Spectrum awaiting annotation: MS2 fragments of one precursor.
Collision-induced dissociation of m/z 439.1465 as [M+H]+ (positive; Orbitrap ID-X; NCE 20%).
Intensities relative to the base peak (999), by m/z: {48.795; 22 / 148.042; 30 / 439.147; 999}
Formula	C19H26N4O4S2
Rdbe	9
Groups	amide, methoxy, sulfonamide, benzene ring, piperazine, pyrrolidine, thiazole
Smiles	COc1ccc(C)c2sc(N3CCN(C(=O)C4CCCN4S(C)(=O)=O)CC3)nc12
